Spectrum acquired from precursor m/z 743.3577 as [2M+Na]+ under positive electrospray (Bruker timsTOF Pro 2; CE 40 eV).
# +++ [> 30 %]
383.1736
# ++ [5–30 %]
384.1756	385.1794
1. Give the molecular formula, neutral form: C23H24N2O2
2. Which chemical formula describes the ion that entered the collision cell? C46H48N4NaO4+
3. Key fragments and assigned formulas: 383.1736 C23H24N2NaO2+
4. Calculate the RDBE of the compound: 13
